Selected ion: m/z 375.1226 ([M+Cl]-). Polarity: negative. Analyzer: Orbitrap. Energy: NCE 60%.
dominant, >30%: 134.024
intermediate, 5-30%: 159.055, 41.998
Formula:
C18H20N4O3
Elucidated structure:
COc1ccc(NC(=O)Cn2c(C)cc(-c3nnc(C)o3)c2C)cc1
